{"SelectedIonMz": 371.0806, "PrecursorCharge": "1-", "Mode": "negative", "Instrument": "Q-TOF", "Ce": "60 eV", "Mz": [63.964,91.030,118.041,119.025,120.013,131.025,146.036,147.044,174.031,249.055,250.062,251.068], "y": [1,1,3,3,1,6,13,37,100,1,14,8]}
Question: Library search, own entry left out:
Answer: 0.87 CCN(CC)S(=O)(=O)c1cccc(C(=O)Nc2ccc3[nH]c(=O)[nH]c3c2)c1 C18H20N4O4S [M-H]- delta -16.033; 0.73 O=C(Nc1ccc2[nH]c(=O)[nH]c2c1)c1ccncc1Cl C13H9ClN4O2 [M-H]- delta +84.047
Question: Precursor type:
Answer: [M-H]-
Question: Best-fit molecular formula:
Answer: C17H16N4O4S
Question: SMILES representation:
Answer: O=C(Nc1ccc2[nH]c(=O)[nH]c2c1)c1cccc(S(=O)(=O)NC2CC2)c1
